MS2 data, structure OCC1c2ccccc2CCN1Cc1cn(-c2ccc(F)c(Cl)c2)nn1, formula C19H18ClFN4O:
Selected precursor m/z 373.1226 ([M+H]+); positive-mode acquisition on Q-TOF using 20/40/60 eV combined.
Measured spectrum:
over 30% | 129.0706 146.0973 147.0480 176.1078 182.0175 188.1077 373.1232
5 to 30% | 91.0551 115.0548 117.0705 119.0862 126.0344 128.0628 130.0678 146.0408 154.0408 164.1079 170.0971 200.1080 345.1172
